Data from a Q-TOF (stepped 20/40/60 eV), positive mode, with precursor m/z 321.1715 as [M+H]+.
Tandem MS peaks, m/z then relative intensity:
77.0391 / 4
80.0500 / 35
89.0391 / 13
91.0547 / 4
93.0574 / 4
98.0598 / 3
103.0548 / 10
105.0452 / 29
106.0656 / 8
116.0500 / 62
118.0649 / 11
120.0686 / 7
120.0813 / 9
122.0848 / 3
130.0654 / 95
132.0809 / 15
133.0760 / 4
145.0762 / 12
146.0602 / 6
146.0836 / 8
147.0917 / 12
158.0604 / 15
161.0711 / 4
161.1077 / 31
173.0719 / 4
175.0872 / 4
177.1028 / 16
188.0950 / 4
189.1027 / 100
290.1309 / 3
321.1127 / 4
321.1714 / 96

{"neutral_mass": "320.1637", "fragments": "189.1027 C11H13N2O+; 177.1028 C10H13N2O+; 161.1077 C10H13N2+; 158.0604 C10H8NO+; 130.0654 C9H8N+; 116.0500 C8H6N+; 105.0452 C6H5N2+; 80.0500 C5H6N+", "formula": "C19H20N4O", "smiles": "CN1C(=O)CC(CNCc2cccc(C#N)c2)C1c1ccncc1"}
